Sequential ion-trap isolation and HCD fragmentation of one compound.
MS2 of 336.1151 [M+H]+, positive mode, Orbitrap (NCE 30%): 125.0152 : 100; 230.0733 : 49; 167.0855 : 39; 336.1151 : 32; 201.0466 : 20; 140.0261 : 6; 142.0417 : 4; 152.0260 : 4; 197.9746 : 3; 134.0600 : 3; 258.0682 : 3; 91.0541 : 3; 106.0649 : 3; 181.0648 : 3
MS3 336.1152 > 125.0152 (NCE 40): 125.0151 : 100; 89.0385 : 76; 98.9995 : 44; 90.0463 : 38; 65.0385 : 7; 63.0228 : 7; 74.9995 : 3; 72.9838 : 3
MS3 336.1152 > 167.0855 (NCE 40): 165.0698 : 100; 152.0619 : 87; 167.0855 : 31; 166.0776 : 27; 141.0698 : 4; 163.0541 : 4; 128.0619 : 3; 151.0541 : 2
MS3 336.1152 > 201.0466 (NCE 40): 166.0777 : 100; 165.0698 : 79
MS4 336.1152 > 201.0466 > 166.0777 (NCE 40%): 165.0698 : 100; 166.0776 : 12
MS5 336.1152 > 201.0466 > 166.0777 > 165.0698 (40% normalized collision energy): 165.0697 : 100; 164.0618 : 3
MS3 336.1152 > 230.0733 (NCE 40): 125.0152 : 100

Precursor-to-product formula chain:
C21H19ClNO+ -(C14H13NO)-> C7H6Cl+
C21H19ClNO+ -(C8H8ClNO)-> C13H11+
C21H19ClNO+ -(C7H6O)-> C14H13ClN+
Chemical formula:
C21H18ClNO
Which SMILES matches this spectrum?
c1ccccc1C(C(=O)NCc1ccccc1Cl)c1ccccc1
Which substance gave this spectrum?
N-(2-chlorobenzyl)-2,2-diphenylacetamide
